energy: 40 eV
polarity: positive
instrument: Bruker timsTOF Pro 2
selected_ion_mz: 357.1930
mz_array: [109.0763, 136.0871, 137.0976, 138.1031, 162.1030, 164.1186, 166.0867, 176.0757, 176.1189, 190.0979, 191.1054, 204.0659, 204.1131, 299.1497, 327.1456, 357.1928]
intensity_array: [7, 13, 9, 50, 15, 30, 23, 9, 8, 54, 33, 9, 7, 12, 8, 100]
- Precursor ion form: [M+H]+
- Top-ranked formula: C19H24N4O3
- Enter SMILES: COc1cc(OC)cc(N2CCC(N(C)c3cc(C)nc(C)n3)C2=O)c1
